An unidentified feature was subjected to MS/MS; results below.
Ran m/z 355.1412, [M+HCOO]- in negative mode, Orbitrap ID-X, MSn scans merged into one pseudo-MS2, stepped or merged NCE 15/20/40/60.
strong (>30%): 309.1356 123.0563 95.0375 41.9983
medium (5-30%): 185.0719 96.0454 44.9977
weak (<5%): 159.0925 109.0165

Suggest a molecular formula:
C17H18N4O2
Predicted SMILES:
Cc1ccc(=O)n(CC(=O)NCCc2c[nH]c3ccccc23)n1
